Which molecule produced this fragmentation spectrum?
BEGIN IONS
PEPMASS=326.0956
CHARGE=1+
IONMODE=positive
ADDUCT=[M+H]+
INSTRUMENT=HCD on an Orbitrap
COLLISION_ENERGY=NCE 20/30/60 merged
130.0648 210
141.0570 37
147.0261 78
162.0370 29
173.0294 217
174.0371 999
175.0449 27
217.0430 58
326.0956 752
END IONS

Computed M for [M+H]+: 326.0956 - 1.0073 = 325.0883
The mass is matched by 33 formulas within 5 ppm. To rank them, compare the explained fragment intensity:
C17H15N3O2S -0.5 ppm, 100%
C12H16ClN7S +2.1 ppm, 100%
C14H16FN3O3S -4.1 ppm, 100%
While C17H15N3O2S and C12H16ClN7S explain an equal share of the peaks, the assignment goes to C17H15N3O2S (-0.5 ppm, RDBE 12).
MS2 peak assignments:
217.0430 C11H9N2OS+, loss of C6H7NO
174.0371 C10H8NS+, loss of C7H8N2O2
173.0294 C10H7NS+, loss of C7H9N2O2
For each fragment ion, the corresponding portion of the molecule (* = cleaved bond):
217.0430 *C(=O)NCc1cccnc1-c1cccs1
174.0371 *Cc1cccnc1-c1cccs1
173.0294 *Cc1cccnc1-c1cccs1
The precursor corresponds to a C17H15N3O2S species with structure c1ccc(-c2ncccc2CNC(=O)c2cc(C3CC3)on2)s1.
